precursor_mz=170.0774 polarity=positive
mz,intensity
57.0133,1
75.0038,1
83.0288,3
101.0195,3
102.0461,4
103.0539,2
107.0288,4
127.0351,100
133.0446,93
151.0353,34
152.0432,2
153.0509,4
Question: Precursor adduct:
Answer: [M+H]+
Question: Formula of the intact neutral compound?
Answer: C9H9F2N
Question: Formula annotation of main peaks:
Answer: 153.0509 C9H7F2+; 133.0446 C9H6F+; 127.0351 C7H5F2+; 107.0288 C7H4F+; 102.0461 C8H6+
Question: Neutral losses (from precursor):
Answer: H3N (ammonia) to 153.0509
Question: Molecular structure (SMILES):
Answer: NC1CC1c1ccc(F)c(F)c1
Question: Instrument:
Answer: Orbitrap ID-X
Question: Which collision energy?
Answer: 60% (normalized)
